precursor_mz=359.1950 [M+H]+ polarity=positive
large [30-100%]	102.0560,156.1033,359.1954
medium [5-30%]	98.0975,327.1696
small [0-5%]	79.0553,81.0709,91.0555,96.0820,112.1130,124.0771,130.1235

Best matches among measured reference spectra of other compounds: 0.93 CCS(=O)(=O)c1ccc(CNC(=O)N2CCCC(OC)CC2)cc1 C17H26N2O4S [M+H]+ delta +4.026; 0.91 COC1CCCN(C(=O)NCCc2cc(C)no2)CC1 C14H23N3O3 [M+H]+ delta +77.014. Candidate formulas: C13H23FN8O3 (0.0 ppm), C21H27FN2S (-0.5 ppm), C18H25F3N2O2 (+2.5 ppm), C23H28ClF (+3.8 ppm), C19H31ClO4 (-9.4 ppm); 54 CHNOPSFCl formulas within 10 ppm. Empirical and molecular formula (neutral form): C18H25F3N2O2. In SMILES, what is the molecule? COC1CCCN(C(=O)NCC(Cc2ccccc2)C(F)(F)F)CC1. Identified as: N-(2-benzyl-3,3,3-trifluoropropyl)-4-methoxyazepane-1-carboxamide. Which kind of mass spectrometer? Bruker timsTOF Pro 2. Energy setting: 20/40/60 eV combined. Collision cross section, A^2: 175.1.
